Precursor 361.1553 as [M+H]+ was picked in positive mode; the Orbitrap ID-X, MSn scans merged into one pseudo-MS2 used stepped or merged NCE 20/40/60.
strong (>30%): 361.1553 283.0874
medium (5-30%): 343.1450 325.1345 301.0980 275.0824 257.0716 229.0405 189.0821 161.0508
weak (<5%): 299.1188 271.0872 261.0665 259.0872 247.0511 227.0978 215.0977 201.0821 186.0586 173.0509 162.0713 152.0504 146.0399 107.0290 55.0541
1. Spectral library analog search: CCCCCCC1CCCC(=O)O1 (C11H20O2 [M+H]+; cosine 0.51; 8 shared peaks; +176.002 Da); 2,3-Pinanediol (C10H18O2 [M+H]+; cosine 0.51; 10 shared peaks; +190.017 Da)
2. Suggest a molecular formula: C19H21FN2O4
3. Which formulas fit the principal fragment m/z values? 343.1450 C19H20FN2O3+; 325.1345 C19H18FN2O2+; 301.0980 C16H14FN2O3+; 283.0874 C16H12FN2O2+; 275.0824 C14H12FN2O3+; 257.0716 C14H10FN2O2+; 229.0405 C12H6FN2O2+; 215.0977 C13H12FN2+
4. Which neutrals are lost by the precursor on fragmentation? H2O (water) to 343.1450; H4O2 (two waters) to 325.1345
5. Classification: Organoheterocyclic compounds > Quinolines and derivatives > Quinoline carboxylic acids
6. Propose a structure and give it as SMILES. CC1CCc2c(N3CCC(O)CC3)c(F)cc3c(=O)c(C(=O)O)cn1c23
7. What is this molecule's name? nadifloxacin
